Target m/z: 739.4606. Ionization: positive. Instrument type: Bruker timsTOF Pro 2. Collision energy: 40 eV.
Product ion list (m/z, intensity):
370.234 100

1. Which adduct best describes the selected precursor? [2M+H]+
2. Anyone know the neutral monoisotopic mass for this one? 369.2264
3. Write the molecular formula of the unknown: C18H31N3O5
4. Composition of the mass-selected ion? C36H63N6O10+
5. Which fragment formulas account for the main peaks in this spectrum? 370.234 C18H32N3O5+
